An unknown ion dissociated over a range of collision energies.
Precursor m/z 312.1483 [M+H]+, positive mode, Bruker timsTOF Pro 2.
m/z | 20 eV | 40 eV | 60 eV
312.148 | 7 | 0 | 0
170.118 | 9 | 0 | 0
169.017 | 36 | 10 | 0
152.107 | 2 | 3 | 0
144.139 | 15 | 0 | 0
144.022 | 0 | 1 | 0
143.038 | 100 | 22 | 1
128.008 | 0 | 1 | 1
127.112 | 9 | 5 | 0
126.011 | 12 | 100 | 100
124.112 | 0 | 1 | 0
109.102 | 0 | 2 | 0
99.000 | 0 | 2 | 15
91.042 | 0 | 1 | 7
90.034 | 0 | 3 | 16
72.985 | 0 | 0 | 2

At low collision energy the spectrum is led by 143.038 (C6H8ClN2+); at high energy, 126.011 (C6H5ClN+) takes over.
1. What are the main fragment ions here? 169.017 C7H6ClN2O+; 144.139 C8H18NO+; 143.038 C6H8ClN2+; 126.011 C6H5ClN+; 90.034 C6H4N+
2. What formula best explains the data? C15H22ClN3O2
3. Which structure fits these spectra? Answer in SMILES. O=C(NCCCC1CCCCO1)NCc1ccc(Cl)cn1
